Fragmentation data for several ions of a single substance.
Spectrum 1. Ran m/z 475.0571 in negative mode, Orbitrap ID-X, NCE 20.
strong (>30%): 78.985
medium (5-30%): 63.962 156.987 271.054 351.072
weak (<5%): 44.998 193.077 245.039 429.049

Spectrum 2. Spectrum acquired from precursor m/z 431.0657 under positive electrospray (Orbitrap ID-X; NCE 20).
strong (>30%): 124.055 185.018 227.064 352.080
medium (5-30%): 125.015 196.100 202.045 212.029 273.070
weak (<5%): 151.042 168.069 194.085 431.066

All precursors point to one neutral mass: 430.0589 from 475.0571 as [M+HCOO]-; 430.0584 from 431.0657 as [M+H]+.
Question: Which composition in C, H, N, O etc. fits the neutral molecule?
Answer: C18H20ClFN2O3S2
Question: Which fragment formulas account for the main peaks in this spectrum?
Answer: from the [M+HCOO]- precursor, 63.962 O2S-
Question: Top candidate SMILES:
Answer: CS(=O)(=O)N(CC(=O)NCCSCc1cccc(Cl)c1)c1ccc(F)cc1
